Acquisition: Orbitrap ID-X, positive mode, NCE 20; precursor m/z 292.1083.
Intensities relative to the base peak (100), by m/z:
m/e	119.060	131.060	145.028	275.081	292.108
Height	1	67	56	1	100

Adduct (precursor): [M+H]+
Which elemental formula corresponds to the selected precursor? C17H14N3O2+
What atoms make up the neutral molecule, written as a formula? C17H13N3O2
SMILES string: O=C(NCc1nc2ccccc2[nH]1)c1coc2ccccc12
